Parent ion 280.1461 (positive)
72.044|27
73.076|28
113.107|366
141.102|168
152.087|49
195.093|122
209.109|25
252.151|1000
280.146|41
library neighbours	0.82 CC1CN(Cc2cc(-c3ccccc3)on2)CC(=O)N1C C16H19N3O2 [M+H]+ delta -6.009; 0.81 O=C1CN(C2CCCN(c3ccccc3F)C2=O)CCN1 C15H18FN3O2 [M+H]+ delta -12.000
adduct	[M+H]+
neutral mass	279.1383
candidate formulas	C15H22NO2P (0.0 ppm), C16H22ClNO (-0.6 ppm), C14H18FN3O2 (+1.9 ppm), C13H23ClFNO2 (-4.7 ppm), C9H19ClFN7 (+4.9 ppm); 8 CHNOPSFCl formulas within 5 ppm
formula	C14H18FN3O2
smiles	CCC1C(=O)NCCN1CC(=O)Nc1cccc(F)c1
instrument	Orbitrap ID-X
collision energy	NCE 20%
